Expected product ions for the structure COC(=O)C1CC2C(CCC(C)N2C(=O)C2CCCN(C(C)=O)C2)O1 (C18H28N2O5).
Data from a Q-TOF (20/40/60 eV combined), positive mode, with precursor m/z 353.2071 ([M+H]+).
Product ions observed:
(84.0814,35) [C5H10N+] (112.0765,100) [C6H10NO+] (126.0922,24) [C7H12NO+] (140.1078,8) [C8H14NO+] (154.0870,71) [C8H12NO2+] (182.1186,14) [C10H16NO2+] (200.1292,58) [C10H18NO3+] (353.2070,86) [C18H29N2O5+]
